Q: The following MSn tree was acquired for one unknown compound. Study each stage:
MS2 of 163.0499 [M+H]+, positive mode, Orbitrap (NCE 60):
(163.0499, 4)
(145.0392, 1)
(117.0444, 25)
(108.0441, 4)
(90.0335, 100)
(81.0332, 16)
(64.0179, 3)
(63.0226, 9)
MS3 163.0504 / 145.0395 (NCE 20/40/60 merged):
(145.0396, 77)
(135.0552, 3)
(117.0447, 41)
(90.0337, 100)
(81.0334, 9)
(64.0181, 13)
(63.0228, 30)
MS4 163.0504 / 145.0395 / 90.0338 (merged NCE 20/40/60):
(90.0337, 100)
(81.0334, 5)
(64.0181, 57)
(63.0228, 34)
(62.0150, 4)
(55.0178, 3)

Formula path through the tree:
C8H7N2O2+, minus H2O gives C8H5N2O+, minus C2HNO gives C6H4N+
Which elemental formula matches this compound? C8H6N2O2
Structure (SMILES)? O=C(O)c1cccc2cn[nH]c12
Which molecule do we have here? 1H-Indazole-7-carboxylic acid
